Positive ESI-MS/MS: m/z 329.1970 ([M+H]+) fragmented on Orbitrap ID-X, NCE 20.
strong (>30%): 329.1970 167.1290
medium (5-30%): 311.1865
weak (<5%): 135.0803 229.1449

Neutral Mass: 328.1899
Candidate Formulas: C18H24N4O2 (-0.6 ppm), C17H28O6 (+3.5 ppm), C15H30F2O3S (+4.1 ppm); 16 CHNOPSFCl formulas within 5 ppm
Formula: C18H24N4O2
Smiles: CCOc1ccc(CC(=O)N2CCC(c3nncn3C)CC2)cc1
Name: 2-(4-ETHOXYPHENYL)-1-[4-(4-METHYL-4H-1,2,4-TRIAZOL-3-YL)PIPERIDIN-1-YL]ETHAN-1-ONE
